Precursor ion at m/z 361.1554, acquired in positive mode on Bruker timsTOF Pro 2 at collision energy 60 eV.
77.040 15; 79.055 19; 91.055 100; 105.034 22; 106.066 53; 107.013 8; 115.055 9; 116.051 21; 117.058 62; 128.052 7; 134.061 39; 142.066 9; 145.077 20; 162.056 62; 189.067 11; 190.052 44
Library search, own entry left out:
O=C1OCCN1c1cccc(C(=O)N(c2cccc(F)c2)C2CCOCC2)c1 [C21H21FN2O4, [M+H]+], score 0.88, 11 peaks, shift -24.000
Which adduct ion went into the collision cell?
[M+H]+
Based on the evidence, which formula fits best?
C22H20N2O3
Write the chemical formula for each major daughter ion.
162.056 C9H8NO2+, 117.058 C8H7N+, 106.066 C7H8N+
Anything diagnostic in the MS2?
105.034 = benzoyl, 77.040 = phenyl
In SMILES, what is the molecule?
CCN(C(=O)c1cccc(N2CCOC2=O)c1)c1cccc2ccccc12
